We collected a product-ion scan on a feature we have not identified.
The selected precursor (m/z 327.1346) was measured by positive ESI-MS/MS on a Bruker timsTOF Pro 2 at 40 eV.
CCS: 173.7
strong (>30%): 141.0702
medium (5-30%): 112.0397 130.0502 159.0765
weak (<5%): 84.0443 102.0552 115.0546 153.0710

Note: [M+H-H2O]+ assumed; M = 327.1346 + 17.0033 = 344.1379 Da.
70 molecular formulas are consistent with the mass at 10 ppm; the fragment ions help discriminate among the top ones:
C15H21FN2O6 -1.4 ppm, 100%
C9H22FN6O5P +1.6 ppm, 98%
C18H20N2O5 +1.9 ppm, 100%
C12H21N6O4P +4.9 ppm, 100%
Tied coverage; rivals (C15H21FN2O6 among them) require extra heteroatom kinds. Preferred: C18H20N2O5, +1.9 ppm, RDBE 10.
The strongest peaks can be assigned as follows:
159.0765 C6H11N2O3+, loss of C12H8O
153.0710 C12H9+, loss of C6H10N2O4
141.0702 C11H9+, loss of C7H10N2O4
130.0502 C5H8NO3+, loss of C13H11NO
112.0397 C5H6NO2+, loss of C13H13NO2
84.0443 C4H6NO+, loss of C14H13NO3
Interpreted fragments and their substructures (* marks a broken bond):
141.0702 *Cc1cccc2ccccc12
112.0397 *CC(=O)NCC(*)(C)O
Output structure CC(O)(CNC(=O)CNC(=O)Cc1cccc2ccccc12)C(=O)O, formula C18H20N2O5.
